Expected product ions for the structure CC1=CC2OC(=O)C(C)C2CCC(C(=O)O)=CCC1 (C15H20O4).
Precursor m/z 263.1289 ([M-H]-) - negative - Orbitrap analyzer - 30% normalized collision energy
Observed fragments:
strong [over 30%]: 219.1384 [C14H19O2-] 73.0294 [C3H5O2-]
medium [5 to 30%]: 263.1275 [C15H19O4-]
weak [up to 5%]: 245.1173 [C15H17O3-] 201.1282 [C14H17O-] 139.0765
